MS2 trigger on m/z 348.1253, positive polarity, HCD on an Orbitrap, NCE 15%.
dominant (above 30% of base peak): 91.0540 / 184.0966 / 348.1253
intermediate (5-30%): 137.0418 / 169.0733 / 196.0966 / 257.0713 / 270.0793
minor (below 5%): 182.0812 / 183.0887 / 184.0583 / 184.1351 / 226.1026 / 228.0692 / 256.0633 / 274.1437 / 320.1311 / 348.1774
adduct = [M+H]+
precursor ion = C18H22NO4S+
diagnostic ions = 91.0540 = benzyl/tropylium
formula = C18H21NO4S
smiles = COc1cc(NC(=O)CSCc2ccccc2)cc(OC)c1OC
